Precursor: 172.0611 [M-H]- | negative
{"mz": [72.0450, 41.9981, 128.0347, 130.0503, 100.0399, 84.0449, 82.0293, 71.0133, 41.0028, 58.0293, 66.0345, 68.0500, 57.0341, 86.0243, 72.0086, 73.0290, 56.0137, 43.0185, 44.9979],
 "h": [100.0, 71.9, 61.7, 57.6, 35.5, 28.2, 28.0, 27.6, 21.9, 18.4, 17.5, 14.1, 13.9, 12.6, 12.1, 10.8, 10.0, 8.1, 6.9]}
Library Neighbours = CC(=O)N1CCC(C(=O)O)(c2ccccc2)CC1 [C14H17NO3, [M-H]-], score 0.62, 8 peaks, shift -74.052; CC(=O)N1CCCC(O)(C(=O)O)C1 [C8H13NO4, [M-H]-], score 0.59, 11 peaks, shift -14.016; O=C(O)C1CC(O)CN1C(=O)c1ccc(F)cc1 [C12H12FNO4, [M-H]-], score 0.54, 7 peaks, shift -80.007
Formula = C7H11NO4
Precursor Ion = C7H10NO4-
Fragments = 130.0503 C5H8NO3-; 128.0347 C5H6NO3-; 100.0399 C4H6NO2-; 72.0450 C3H6NO-; 41.9981 CNO-
Neutral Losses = C2H2O (ketene) to 130.0503
Diagnostic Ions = 41.9981 = cyanate
Rdbe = 3
Class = Amino acids, peptides, and analogues
Smiles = CC(=O)N1CC(O)CC1C(=O)O
Instrument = Orbitrap ID-X
Collision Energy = NCE 60%
